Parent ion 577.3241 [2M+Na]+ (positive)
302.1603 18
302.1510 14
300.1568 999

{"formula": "C16H23NO3", "fragments": "300.1568 C16H23NNaO3+", "instrument": "Bruker timsTOF Pro 2", "collision_energy": "20 eV", "ccs": "249.1"}
